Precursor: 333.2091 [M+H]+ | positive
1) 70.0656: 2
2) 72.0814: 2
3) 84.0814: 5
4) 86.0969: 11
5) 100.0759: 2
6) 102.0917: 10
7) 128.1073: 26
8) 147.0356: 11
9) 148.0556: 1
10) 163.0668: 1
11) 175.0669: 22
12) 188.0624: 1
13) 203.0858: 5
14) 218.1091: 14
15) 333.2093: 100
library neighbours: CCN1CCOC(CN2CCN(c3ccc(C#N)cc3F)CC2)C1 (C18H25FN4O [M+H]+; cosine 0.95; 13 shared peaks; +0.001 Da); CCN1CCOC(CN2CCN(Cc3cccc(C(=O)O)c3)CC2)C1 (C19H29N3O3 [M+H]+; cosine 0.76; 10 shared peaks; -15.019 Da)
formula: C18H25FN4O
smiles: CCN1CCOC(CN2CCN(c3ccc(F)cc3C#N)CC2)C1
instrument: Bruker timsTOF Pro 2
collision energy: 20/40/60 eV combined
ccs: 176.1
